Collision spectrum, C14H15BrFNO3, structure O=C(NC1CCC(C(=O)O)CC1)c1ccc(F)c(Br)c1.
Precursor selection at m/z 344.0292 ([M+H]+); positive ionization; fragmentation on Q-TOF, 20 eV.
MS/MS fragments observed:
        mass    intensity   Annotation
    200.9352          999    C7H3BrFO+
    217.9616           61   C7H6BrFNO+
    326.0192          176 C14H14BrFNO2+
    344.0295          142 C14H16BrFNO3+
